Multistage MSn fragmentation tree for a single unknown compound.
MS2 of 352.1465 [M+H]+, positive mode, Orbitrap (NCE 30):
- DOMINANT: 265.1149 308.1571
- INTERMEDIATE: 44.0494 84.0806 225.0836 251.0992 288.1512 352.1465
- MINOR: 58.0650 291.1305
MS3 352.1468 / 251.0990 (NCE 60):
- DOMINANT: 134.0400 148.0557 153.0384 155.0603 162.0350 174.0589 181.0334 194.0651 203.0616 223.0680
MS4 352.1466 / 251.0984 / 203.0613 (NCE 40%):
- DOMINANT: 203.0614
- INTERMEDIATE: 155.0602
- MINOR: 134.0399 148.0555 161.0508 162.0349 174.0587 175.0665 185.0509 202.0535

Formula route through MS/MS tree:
C17H20F2N3O3+, minus C4H7NO2 gives C13H13F2N2O+
Empirical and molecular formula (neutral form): C17H19F2N3O3
Assigned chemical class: Quinoline carboxylic acids
Proposed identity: lomefloxacin
Structure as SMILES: CCn1cc(C(=O)O)c(=O)c2cc(F)c(N3CCNC(C)C3)c(F)c21
